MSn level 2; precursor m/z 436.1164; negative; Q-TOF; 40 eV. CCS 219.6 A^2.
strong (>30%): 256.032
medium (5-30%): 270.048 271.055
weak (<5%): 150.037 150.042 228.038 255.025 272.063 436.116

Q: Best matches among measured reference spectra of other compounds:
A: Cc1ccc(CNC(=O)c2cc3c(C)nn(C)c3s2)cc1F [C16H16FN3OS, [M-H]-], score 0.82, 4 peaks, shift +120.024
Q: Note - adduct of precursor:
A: [M-H]-
Q: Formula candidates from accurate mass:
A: C23H23N3O2S2 (+1.2 ppm), C22H19N3O7 (+3.1 ppm), C16H20FN9OS2 (+4.7 ppm); 232 CHNOPSFCl formulas within 10 ppm
Q: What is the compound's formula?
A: C23H23N3O2S2
Q: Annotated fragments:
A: 255.025 C13H7N2O2S-; 150.037 C8H8NS-
Q: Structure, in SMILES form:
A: COc1ccc(-c2cc3nc(CN(C)Cc4ccc(SC)cc4)[nH]c(=O)c3s2)cc1
